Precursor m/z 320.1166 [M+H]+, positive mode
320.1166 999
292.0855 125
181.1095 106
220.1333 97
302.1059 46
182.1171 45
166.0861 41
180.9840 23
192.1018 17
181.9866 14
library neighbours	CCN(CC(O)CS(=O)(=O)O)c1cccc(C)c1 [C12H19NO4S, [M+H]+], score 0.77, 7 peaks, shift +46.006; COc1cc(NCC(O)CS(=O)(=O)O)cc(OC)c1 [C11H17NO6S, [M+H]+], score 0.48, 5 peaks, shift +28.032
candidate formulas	C13H21NO6S (+1.1 ppm), C15H18N3O3P (+2.3 ppm), C8H16F3N5O5 (-3.2 ppm); 26 CHNOPSFCl formulas within 5 ppm
formula	C13H21NO6S
fragments	302.1059 C13H20NO5S+, 292.0855 C11H18NO6S+, 220.1333 C13H18NO2+, 182.1171 C10H16NO2+, 181.1095 C10H15NO2+, 166.0861 C9H12NO2+
neutral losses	H2O (water) to 302.1059; C2H4 (ethylene) to 292.0855
class	Methoxybenzenes
smiles	CCN(CC(O)CS(=O)(=O)O)c1cc(OC)cc(OC)c1
name	DAOS
instrument	Orbitrap ID-X
collision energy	NCE 20
